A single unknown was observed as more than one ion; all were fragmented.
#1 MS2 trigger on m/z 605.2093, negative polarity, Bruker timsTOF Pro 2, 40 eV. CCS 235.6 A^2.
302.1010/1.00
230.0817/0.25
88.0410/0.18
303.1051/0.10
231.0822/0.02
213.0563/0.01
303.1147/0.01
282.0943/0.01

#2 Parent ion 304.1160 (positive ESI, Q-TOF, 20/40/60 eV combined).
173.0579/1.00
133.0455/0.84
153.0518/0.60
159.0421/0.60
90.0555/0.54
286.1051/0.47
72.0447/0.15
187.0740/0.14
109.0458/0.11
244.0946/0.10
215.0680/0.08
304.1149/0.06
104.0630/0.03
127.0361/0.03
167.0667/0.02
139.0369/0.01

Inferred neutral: 303.1083 from 605.2093 as [2M-H]-, 303.1087 from 304.1160 as [M+H]+
Question: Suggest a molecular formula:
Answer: C14H16F3NO3
Question: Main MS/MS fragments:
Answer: from the [M+H]+ precursor, 286.1051 C14H15F3NO2+, 173.0579 C9H8F3+, 159.0421 C8H6F3+, 90.0555 C3H8NO2+, 72.0447 C3H6NO+
Question: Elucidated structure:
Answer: C(C)(CC(=O)NCCC(=O)O)c1ccc(C(F)(F)F)cc1
